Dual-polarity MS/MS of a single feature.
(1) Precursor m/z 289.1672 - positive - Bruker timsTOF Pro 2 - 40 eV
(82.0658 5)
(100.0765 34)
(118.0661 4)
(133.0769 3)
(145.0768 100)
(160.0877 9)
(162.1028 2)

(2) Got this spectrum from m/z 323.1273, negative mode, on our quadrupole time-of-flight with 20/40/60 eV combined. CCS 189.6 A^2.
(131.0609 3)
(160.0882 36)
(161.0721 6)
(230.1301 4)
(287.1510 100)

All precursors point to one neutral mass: 288.1599 from 289.1672 as [M+H]+; 288.1579 from 323.1273 as [M+Cl]-.
1. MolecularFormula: C15H20N4O2
2. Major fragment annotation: from the [M+Cl]- precursor, 287.1510 C15H19N4O2-; 230.1301 C13H16N3O-; 160.0882 C9H10N3-; 131.0609 C8H7N2-
3. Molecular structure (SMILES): Cc1ccc2[nH]c(CNC(=O)C3NCCOC3C)nc2c1
